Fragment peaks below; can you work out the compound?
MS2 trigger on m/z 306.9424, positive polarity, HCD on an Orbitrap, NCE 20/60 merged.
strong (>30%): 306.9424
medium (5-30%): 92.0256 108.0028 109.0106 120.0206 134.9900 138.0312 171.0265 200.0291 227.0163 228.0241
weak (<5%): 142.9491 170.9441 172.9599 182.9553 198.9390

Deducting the [M+H]+ adduct from the precursor gives 306.9424 - 1.0073 = 305.9351 Da.
The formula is C13H7BrO2S (+0.4 ppm, RDBE 10).
Assigned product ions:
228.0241 C13H8O2S+, loss of a bromine radical (Br)
227.0163 C13H7O2S+, loss of hydrogen bromide (BrH)
200.0291 C12H8OS+, loss of CBrO
Candidate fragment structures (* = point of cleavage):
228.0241 *c1ccc2oc(-c3cccs3)cc(=O)c2c1
227.0163 *c1ccc2oc(-c3cccs3)cc(=O)c2c1
The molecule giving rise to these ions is O=c1cc(-c2cccs2)oc2ccc(Br)cc12 (C13H7BrO2S).
